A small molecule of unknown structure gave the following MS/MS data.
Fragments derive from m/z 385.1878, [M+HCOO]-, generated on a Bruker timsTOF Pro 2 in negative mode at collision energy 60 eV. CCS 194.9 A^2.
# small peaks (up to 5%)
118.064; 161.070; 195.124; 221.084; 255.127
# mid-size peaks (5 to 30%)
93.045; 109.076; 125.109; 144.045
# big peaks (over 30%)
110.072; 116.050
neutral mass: 340.1899
precursor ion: C20H25N4O4-
fragments: 144.045 C9H6NO-, 125.109 C7H13N2-, 116.050 C8H6N-, 110.072 C5H8N3-, 109.076 C6H9N2-
formula: C19H24N4O2
rdbe: 10
groups: amide; benzene ring; pyrazole
smiles: N1(C(C)=O)c2ccccc2CC1C(=O)NC(C)c1cnn(C(C)C)c1
